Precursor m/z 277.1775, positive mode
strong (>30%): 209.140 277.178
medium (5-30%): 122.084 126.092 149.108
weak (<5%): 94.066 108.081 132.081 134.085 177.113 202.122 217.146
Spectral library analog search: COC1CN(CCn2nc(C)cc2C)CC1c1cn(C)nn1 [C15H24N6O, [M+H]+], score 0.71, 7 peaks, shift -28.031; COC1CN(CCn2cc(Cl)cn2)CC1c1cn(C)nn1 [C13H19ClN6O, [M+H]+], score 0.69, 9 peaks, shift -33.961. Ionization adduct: [M+H]+. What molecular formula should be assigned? C13H20N6O. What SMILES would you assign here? COC1CN(CCn2cccn2)CC1c1cn(C)nn1. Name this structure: 4-[(3S,4S)-4-methoxy-1-[2-(1H-pyrazol-1-yl)ethyl]pyrrolidin-3-yl]-1-methyl-1H-1,2,3-triazole. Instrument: Bruker timsTOF Pro 2. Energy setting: 20 eV. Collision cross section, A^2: 160.9.
